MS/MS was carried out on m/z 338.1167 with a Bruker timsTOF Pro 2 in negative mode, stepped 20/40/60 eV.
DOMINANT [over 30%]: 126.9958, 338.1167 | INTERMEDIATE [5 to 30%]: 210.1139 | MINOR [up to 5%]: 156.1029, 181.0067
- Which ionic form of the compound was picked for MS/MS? [M-H]-
- Molecular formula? C17H22ClNO4
- Canonical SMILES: CC(Oc1ccccc1Cl)C(=O)N1CCCC(CCC(=O)O)C1
